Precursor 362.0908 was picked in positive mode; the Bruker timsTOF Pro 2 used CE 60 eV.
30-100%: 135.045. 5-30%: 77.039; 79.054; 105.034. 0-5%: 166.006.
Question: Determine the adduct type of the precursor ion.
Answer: [M+H]+
Question: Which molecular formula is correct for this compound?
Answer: C17H16ClN3O4
Question: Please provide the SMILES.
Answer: NC(=O)c1cc(Cl)ccc1NCC(=O)NCc1ccc2c(c1)OCO2
